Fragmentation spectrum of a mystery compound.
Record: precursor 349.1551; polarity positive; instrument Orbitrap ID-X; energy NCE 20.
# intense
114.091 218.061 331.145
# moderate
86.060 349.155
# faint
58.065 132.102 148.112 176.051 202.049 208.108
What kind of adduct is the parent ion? [M+H]+. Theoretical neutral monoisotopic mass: 348.1485. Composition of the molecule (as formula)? C18H21FN2O4. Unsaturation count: 9. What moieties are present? amide; alcohol; benzene ring; morpholine; aryl fluoride. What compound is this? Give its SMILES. O=C(CCc1ncc(-c2ccccc2F)o1)N1CCOCC1CCO.
